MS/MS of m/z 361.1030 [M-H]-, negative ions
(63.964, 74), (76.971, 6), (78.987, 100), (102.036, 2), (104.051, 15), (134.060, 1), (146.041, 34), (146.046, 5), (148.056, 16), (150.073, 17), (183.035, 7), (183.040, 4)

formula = C18H19FN2O3S
fragments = 150.073 C9H9FN-; 148.056 C9H7FN-; 146.041 C9H5FN-; 104.051 C7H6N-; 78.987 CH3O2S-; 76.971 CHO2S-; 63.964 O2S-
groups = amide, aniline nitrogen, sulfonamide, benzene ring, aryl fluoride
name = N-[5-(6-fluoro-1,2,3,4-tetrahydroquinoline-1-carbonyl)-2-methylphenyl]methanesulfonamide
smiles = Cc1ccc(C(=O)N2CCCc3cc(F)ccc32)cc1NS(C)(=O)=O
instrument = Bruker timsTOF Pro 2
collision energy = 60 eV
ccs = 184.4
